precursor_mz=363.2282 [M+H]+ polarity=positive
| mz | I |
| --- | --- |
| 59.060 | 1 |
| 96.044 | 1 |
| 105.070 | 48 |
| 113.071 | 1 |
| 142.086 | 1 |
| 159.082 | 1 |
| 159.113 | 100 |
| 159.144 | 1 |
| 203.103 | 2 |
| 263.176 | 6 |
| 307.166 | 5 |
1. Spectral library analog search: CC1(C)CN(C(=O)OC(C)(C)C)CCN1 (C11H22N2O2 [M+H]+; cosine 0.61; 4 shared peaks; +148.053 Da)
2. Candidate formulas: C20H36ClFS (-0.3 ppm), C20H30N2O4 (+1.0 ppm), C14H31N6O3P (+3.9 ppm), C18H35FN2S2 (-4.5 ppm), C21H31FN2S (+4.8 ppm); 16 CHNOPSFCl formulas within 5 ppm
3. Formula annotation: C20H30N2O4
4. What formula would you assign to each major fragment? 263.176 C15H23N2O2+; 159.113 C7H15N2O2+; 105.070 C8H9+
5. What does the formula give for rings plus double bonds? 7
6. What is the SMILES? CCOC(=O)C1CN(C(=O)OC(C)(C)C)CC1NC(C)c1ccccc1
7. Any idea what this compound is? (3R,4S)-4-((R)-1-phenyl-ethylamino)-pyrrolidine-1,3-dicarboxylic acid 1-tert-butyl ester 3-ethyl ester
8. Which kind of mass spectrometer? Orbitrap ID-X
9. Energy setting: 20% (normalized)
